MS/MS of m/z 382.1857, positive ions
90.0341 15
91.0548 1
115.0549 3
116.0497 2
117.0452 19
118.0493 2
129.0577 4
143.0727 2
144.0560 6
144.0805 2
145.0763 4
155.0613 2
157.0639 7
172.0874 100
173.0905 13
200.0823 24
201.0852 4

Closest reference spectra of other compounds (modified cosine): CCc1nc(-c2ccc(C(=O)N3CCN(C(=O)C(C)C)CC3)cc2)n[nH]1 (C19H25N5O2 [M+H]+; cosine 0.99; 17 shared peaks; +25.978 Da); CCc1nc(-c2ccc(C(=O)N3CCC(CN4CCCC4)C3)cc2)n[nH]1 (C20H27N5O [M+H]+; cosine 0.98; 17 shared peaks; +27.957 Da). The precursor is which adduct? [M+H]+. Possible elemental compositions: C20H26ClF2N3 (+0.2 ppm), C14H24N9O2P (-1.7 ppm), C18H22F3N5O (+2.0 ppm), C17H33Cl2N3S (+3.1 ppm), C18H28N3O4P (-8.7 ppm); 62 CHNOPSFCl formulas within 10 ppm. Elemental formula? C18H22F3N5O. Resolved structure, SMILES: c1cc(-c2n[nH]c(CC)n2)ccc1C(=O)N1CCCN(CC(F)(F)F)CC1. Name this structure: 1-[4-(5-ethyl-1H-1,2,4-triazol-3-yl)benzoyl]-4-(2,2,2-trifluoroethyl)-1,4-diazepane. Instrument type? Bruker timsTOF Pro 2. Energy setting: 60 eV. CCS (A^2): 191.3.
